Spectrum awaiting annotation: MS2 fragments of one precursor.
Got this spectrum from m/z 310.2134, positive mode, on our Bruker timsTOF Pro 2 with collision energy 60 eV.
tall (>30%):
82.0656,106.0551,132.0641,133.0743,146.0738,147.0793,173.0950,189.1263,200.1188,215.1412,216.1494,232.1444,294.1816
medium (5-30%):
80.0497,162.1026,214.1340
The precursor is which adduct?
[M+H]+
Mass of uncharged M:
309.2052
Formula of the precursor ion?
C16H28N3O3+
What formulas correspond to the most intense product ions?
294.1816 C15H24N3O3+; 232.1444 C13H18N3O+; 216.1494 C13H18N3+; 214.1340 C13H16N3+; 200.1188 C12H14N3+; 162.1026 C9H12N3+; 146.0738 C8H8N3+; 82.0656 C5H8N+
Which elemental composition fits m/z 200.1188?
C12H14N3+
Precursor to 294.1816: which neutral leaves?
CH4
Predicted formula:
C16H27N3O3
Rings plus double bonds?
5
Can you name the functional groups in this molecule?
alcohol, methoxy, aniline nitrogen, pyrrolidine, pyrimidine
Proposed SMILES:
COCc1cc(N2CC(OC)CC2CO)nc(C(C)(C)C)n1
